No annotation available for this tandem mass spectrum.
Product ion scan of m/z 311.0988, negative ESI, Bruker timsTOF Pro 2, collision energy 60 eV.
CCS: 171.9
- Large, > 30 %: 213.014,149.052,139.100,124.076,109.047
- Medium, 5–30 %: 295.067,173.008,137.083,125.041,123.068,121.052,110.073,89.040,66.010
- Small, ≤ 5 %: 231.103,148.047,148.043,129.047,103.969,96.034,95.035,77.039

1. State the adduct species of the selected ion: [M-H]-
2. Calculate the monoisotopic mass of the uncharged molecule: 312.1056
3. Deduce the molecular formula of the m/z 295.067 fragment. C12H12FN4O2S-
4. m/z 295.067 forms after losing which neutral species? CH4
5. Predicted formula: C13H17FN4O2S
6. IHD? 7
7. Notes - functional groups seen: aniline nitrogen; sulfonamide; benzene ring; aryl fluoride
8. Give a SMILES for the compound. Cc1ccc(S(=O)(=O)Nc2nc(C(C)C)nn2C)cc1F
